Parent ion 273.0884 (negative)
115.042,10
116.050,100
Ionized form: [M-H]-. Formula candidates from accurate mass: C14H14N2O4 (+1.2 ppm), C8H20Cl2N4O2 (-2.4 ppm), C6H19ClN6O2S (-8.0 ppm), C14H14F4O (-8.8 ppm); 33 CHNOPSFCl formulas within 10 ppm. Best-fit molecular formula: C14H14N2O4. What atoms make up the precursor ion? C14H13N2O4-. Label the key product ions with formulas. 116.050 C8H6N-, 115.042 C5H7O3-. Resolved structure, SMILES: N#CCc1cccc(C(=O)N2CCOCC2C(=O)O)c1. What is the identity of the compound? 4-[3-(cyanomethyl)benzoyl]morpholine-3-carboxylic acid. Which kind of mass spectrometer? Bruker timsTOF Pro 2. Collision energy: 60 eV. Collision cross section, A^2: 164.2.
